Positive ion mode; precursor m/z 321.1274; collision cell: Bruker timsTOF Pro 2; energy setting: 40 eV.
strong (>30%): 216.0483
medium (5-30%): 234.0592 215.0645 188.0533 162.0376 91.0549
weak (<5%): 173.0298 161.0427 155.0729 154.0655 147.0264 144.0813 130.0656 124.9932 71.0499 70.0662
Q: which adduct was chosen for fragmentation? [M+H]+. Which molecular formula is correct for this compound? C16H20N2O3S. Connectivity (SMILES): O=C(NC(CO)CCO)c1csc(CCc2ccccc2)n1.
